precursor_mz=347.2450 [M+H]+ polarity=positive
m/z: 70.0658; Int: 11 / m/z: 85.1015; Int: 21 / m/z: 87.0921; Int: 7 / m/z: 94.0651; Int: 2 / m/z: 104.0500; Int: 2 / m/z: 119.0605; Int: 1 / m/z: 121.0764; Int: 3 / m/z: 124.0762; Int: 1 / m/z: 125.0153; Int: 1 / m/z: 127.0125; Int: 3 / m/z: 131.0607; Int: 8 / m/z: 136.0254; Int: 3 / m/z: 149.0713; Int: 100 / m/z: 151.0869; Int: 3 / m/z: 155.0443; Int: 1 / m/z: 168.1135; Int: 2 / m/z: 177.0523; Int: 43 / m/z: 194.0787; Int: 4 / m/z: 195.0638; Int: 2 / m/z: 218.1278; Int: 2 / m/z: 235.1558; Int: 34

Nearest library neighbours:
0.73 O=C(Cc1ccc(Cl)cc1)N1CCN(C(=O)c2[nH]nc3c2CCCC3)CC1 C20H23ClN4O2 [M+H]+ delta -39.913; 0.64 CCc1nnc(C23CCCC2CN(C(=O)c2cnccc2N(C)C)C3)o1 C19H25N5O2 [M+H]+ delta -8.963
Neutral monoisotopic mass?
346.2369
Neutral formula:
C19H30N4O2
Detected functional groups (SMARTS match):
amide, pyrrolidine, pyrimidine
SMILES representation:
CCCC(CC)C(=O)N1CCC(NC(=O)c2cncnc2C(C)C)C1
Instrument:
Bruker timsTOF Pro 2
Energy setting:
40 eV
Collision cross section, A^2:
189.6
